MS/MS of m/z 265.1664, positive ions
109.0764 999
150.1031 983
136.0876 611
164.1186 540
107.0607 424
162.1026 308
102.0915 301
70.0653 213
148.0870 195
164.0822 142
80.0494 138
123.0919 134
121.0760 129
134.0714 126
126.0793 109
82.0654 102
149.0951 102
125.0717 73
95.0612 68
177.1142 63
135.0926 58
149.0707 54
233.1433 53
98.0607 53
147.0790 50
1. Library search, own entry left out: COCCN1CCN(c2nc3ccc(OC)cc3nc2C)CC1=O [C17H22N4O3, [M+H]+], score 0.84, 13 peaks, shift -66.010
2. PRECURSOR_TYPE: [M+H]+
3. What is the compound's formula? C13H20N4O2
4. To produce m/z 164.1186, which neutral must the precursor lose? C4H7NO2
5. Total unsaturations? 6
6. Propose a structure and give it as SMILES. COCCN1CCN(c2nc(C)cnc2C)CC1=O
7. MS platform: Bruker timsTOF Pro 2
8. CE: 40 eV
9. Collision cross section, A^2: 165.4
